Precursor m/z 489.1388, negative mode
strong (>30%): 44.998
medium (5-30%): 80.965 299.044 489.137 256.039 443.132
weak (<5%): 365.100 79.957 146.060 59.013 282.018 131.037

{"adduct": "[M+HCOO]-", "candidate_formulas": "C24H25FO5S (-0.2 ppm), C19H23ClF6N2O (+0.6 ppm), C18H29N4O3PS2 (-2.9 ppm), C18H21N8O4P (-3.9 ppm); 133 CHNOPSFCl formulas within 5 ppm", "formula": "C24H25FO5S", "smiles": "Cc1ccc(C2OC(CO)C(O)C(O)C2O)cc1Cc1ccc(-c2ccc(F)cc2)s1", "name": "Canagliflozin", "instrument": "Orbitrap ID-X, MSn scans merged into one pseudo-MS2", "collision_energy": "NCE 15/20/40/60 merged"}
